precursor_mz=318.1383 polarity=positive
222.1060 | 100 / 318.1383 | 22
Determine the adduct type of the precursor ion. [M+H]+
State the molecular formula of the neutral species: C15H19N5OS
Proposed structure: c1ccnc(OCC2CCCN(c3nnc(C4CC4)s3)C2)n1
Instrument: Orbitrap ID-X
CE: 15% (normalized)
